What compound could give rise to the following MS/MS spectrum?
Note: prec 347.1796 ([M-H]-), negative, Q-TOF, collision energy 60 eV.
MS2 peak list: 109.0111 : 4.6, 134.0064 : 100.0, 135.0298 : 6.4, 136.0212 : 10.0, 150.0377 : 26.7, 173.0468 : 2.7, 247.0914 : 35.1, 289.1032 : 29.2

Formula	C19H28N2O2S
Smiles	CC(=O)N1CCC(C(=O)NC(C)c2ccc(SC(C)C)cc2)CC1
